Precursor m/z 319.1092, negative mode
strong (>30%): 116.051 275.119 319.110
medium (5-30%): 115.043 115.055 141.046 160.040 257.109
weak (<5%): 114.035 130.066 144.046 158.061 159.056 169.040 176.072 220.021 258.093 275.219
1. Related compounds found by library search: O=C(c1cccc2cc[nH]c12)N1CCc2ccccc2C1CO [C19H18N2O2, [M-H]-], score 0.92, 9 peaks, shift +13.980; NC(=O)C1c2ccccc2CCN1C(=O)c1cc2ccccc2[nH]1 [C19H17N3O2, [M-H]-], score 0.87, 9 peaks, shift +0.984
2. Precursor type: [M-H]-
3. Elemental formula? C19H16N2O3
4. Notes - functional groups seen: carboxylic acid; amide; benzene ring; indole
5. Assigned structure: O=C(O)C1Cc2ccccc2CN1C(=O)c1cccc2cc[nH]c12
6. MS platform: Bruker timsTOF Pro 2
7. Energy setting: 20/40/60 eV combined
8. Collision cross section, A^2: 175.7
